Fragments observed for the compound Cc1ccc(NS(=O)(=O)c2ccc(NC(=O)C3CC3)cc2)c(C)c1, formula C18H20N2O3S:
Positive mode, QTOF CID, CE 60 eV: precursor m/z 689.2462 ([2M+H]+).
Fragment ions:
#mass  Height (%)  label
121.0884  100  C8H11N+
120.0808  58  C8H10N+
106.0653  19  C7H8N+
108.0719  4
160.0792  3
165.0930  3
165.0892  3
CCS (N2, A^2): 259.7
